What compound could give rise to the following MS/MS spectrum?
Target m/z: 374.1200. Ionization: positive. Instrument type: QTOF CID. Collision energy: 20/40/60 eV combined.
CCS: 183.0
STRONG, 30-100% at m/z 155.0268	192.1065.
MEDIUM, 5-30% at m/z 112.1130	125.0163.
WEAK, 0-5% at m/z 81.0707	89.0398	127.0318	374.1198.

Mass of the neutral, [M+H]+ basis: 374.1200 - 1.0073 = 373.1127 Da
How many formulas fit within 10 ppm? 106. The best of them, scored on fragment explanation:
C15H23N3O4S2 -0.7 ppm, 100%
C10H15F4N7O4 +1.5 ppm, 100%
C17H24ClNO4S +3.4 ppm, 100%
Candidates C17H24ClNO4S and C15H23N3O4S2 explain the spectrum equally; C17H24ClNO4S is correct (+3.4 ppm, RDBE 6).
Fragment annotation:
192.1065 C8H18NO2S+, loss of C9H7ClO2
155.0268 C8H8ClO+, loss of C9H17NO3S
125.0163 C7H6Cl+, loss of C10H19NO4S; chlorobenzyl
112.1130 C7H14N+, loss of C10H11ClO4S
Assign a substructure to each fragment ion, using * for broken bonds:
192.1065 *N(C)C1CCCCC1S(C)(=O)=O
155.0268 *Cc1cc(Cl)ccc1OC
125.0163 *Cc1cc(Cl)ccc1*
112.1130 *C1CCCCC1N(*)C
Verdict: COc1ccc(Cl)cc1CC(=O)N(C)C1CCCCC1S(C)(=O)=O (formula C17H24ClNO4S).
